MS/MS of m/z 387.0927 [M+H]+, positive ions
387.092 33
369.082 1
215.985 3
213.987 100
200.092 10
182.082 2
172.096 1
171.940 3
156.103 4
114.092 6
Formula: C16H23BrN2O4
Smiles: CC(C)n1cc(Br)cc1C(=O)N(CCC(=O)O)CC1CCCO1
Instrument: Bruker timsTOF Pro 2
Collision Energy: 20 eV
Ccs: 182.4
